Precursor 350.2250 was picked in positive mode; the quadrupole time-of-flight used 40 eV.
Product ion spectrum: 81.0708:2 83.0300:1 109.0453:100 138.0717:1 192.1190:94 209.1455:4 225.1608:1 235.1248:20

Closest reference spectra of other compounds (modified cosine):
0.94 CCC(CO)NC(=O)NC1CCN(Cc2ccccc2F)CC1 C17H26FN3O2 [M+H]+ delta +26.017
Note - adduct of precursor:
[M+H]+
Formulas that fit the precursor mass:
C19H31N3OS (-3.0 ppm), C19H28FN3O2 (+3.3 ppm), C16H32FN3O2S (-6.3 ppm), C14H26F3N7 (-7.0 ppm), C17H36NO2PS (-7.8 ppm); 21 CHNOPSFCl formulas within 10 ppm
Molecular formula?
C19H28FN3O2
Structurally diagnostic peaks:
109.0453 = fluorobenzyl
What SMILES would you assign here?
c1ccc(CN2CCC(NC(=O)NC3CCC(O)CC3)CC2)c(F)c1
Best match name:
1-{1-[(2-fluorophenyl)methyl]piperidin-4-yl}-3-(4-hydroxycyclohexyl)urea
